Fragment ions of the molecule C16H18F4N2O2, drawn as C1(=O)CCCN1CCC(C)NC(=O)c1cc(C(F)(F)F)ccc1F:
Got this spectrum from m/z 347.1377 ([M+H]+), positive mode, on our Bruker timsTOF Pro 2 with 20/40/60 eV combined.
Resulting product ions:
70.066:47 86.061:56 98.061:740 139.124:123 140.108:668 163.017:63 191.012:384 234.055:34 262.086:178 327.132:31 347.139:999
